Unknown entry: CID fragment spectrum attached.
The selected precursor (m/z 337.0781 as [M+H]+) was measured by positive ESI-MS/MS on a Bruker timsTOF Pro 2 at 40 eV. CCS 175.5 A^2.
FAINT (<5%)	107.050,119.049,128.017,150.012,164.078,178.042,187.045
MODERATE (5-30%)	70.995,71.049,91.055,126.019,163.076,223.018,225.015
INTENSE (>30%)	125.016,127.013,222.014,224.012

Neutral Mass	336.0699
Precursor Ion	C16H18ClN2O2S+
Fragments	222.014 C11H9ClNS+, 125.016 C7H6Cl+, 71.049 C4H7O+
Diagnostic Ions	125.016 = chlorobenzyl, 91.055 = benzyl/tropylium
Formula	C16H17ClN2O2S
Rdbe	9
Groups	amide, benzene ring, thiazole, aryl chloride
Smiles	O1CCCC1C(=O)NCc1csc(Cc2ccc(Cl)cc2)n1
